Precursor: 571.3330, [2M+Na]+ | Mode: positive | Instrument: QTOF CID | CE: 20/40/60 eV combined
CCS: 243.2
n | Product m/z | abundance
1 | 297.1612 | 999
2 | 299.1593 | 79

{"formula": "C13H26N2O2S"}
